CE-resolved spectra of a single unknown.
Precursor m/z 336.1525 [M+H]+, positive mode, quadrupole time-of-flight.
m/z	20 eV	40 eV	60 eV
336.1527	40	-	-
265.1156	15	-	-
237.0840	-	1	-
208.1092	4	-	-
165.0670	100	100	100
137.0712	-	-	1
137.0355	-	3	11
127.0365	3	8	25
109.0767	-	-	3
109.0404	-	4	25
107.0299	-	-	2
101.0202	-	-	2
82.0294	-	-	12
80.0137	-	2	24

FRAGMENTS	165.0670 C8H9N2O2+; 137.0355 C6H5N2O2+; 127.0365 C7H5F2+
FORMULA	C17H19F2N3O2
SMILES	CCN(Cc1c(F)cccc1F)C(=O)c1nn2c(c1C)OCCC2
NAME	N-[(2,6-difluorophenyl)methyl]-N-ethyl-3-methyl-5H,6H,7H-pyrazolo[3,2-b][1,3]oxazine-2-carboxamide
